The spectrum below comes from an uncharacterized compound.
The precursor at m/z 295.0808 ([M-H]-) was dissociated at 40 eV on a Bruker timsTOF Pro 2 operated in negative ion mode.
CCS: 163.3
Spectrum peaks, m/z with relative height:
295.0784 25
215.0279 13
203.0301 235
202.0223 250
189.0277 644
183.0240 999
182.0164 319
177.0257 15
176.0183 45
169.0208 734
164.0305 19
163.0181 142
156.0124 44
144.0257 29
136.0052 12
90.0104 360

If [M-H]- is correct, the neutral compound is 295.0808 + 1.0073 = 296.0881 Da.
44 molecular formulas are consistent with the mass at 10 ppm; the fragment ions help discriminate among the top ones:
C13H11F3N4O -1.4 ppm, 88%
C16H10F2N4 +2.4 ppm, 100%
C8H17FN6OS2 -2.9 ppm, 96%
C9H18FN4O2PS +2.9 ppm, 96%
C11H13FN6OS +8.5 ppm, 91%
Chosen: C16H10F2N4. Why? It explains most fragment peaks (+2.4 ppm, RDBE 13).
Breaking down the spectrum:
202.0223 C10H2F2N3-, loss of C6H7N
189.0277 C10H3F2N2-, loss of C6H6N2
182.0164 C10HFN3-, loss of C6H8FN
176.0183 C9H2F2N2-, loss of C7H7N2
169.0208 C10H2FN2-, loss of C6H7FN2
163.0181 C10HN3-, loss of C6H8F2N
156.0124 C9HFN2-, loss of C7H8FN2
Interpreted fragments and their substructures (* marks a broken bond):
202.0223 *Nc1c(C#N)cnc2c(F)cc(F)cc12
189.0277 *c1c(C#N)cnc2c(F)cc(F)cc12
176.0183 *Nc1c(*)cnc2c(F)cc(F)cc12
The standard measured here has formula C16H10F2N4 and structure N#Cc1cnc2c(F)cc(F)cc2c1NCc1cccnc1.
